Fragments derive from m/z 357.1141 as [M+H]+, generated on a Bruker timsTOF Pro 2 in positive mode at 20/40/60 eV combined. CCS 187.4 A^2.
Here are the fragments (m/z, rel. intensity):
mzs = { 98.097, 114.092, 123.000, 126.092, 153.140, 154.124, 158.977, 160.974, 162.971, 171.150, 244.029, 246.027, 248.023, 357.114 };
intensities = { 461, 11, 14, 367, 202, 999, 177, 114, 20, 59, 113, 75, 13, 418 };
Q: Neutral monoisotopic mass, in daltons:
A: 356.1058
Q: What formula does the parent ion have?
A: C17H23Cl2N2O2+
Q: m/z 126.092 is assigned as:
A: C7H12NO+
Q: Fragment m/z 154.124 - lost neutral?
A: C8H7Cl2NO
Q: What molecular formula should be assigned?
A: C17H22Cl2N2O2
Q: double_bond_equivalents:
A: 7
Q: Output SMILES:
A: O=C(Cc1ccc(Cl)c(Cl)c1)NCCCN1CCCCCC1=O
